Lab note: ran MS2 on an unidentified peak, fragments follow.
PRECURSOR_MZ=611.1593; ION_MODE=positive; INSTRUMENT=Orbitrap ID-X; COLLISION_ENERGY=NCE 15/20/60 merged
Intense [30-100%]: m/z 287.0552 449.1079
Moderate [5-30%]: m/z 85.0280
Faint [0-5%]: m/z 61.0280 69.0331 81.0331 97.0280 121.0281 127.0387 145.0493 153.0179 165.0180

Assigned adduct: [M+H]+. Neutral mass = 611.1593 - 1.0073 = 610.1520 Da.
Of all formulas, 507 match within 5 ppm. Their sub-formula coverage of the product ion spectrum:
C28H31FO12S 0.0 ppm, 100%
C24H22N10O10 0.0 ppm, 100%
C20H27FN6O15 +0.3 ppm, 100%
C27H30O16 -2.2 ppm, 100%
Parsimony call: C27H30O16 (-2.2 ppm, RDBE 13) beats C24H22N10O10, which covers the fragments equally but needs more heteroatom kinds.
Interpretation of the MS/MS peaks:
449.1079 C21H21O11+, loss of an anhydrohexose (C6H10O5)
287.0552 C15H11O6+, loss of C12H20O10
145.0493 C6H9O4+, loss of C21H22O12
85.0280 C4H5O2+, loss of C23H26O14
69.0331 C4H5O+, loss of C23H26O15
Substructures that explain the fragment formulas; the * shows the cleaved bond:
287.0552 *Oc1cc(O)c2c(=O)c(O*)c(-c3ccc(O)cc3)oc2c1
Compound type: Flavonoids
Note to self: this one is O=c1c(OC2OC(CO)C(O)C(O)C2O)c(-c2ccc(O)cc2)oc2cc(OC3OC(CO)C(O)C(O)C3O)cc(O)c12, C27H30O16.
